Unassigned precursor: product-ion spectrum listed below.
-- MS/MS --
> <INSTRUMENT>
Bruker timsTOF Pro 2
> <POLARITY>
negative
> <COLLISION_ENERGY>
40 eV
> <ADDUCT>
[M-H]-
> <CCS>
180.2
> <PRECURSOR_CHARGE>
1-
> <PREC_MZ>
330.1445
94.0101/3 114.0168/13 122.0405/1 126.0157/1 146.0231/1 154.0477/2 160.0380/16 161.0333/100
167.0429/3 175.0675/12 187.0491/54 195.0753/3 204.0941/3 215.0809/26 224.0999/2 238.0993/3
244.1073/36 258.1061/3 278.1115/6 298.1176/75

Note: [M-H]- assumed; M = 330.1445 + 1.0073 = 331.1518 Da.
For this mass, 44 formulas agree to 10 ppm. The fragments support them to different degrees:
C16H24F2NO2P +1.5 ppm, 96%
C15H20F3N3O2 +3.1 ppm, 98%
C15H23F2N3OS -3.7 ppm, 96%
C13H17N9O2 +3.8 ppm, 95%
C13H25N5OS2 +5.2 ppm, 98%
C13H25N5OS2 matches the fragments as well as C15H20F3N3O2; still, the formula is C15H20F3N3O2 (+3.1 ppm, RDBE 6).
Interpreting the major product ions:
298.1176 C14H15F3N3O-, loss of methanol (CH4O)
244.1073 C11H13F3N3-, loss of C4H6O2
215.0809 C10H10F3N2-, loss of C5H9NO2
187.0491 C8H6F3N2-, loss of C7H13NO2
175.0675 C10H8FN2-, loss of C5H11F2NO2
161.0333 C6H4F3N2-, loss of C9H15NO2
160.0380 C7H5F3N-, loss of C8H14N2O2
Note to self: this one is COCCC(=O)N1CCC(Nc2ccc(C(F)(F)F)cn2)CC1, C15H20F3N3O2.
